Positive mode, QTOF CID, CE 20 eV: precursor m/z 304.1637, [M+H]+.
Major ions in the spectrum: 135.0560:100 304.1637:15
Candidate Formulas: C14H20F3N3O (+1.9 ppm), C12H17N9O (+2.7 ppm), C9H21N9OS (-8.4 ppm), C13H22FN3O4 (-9.9 ppm); 22 CHNOPSFCl formulas within 10 ppm
Formula: C14H20F3N3O
Precursor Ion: C14H21F3N3O+
Fragments: 135.0560 C7H7N2O+
Groups: amide; pyrazole; trifluoromethyl
Smiles: CC(C)(C)CC(NC(=O)c1cc(C2CC2)[nH]n1)C(F)(F)F
